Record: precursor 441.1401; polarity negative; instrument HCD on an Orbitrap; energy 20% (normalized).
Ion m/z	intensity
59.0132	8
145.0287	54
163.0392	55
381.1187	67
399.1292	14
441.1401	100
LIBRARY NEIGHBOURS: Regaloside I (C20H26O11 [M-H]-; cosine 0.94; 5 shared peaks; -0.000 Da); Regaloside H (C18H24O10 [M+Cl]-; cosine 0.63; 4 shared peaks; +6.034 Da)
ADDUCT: [M-H]-
FORMULA: C20H26O11
PRECURSOR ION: C20H25O11-
CLASS: Glycerolipids
SMILES: CC(=O)OCC(COC(=O)C=Cc1ccc(O)cc1)OC1OC(CO)C(O)C(O)C1O
NAME: Regaloside B
REPORTED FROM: Lilium regale, Lilium mackliniae, Lilium brownii and 1 more
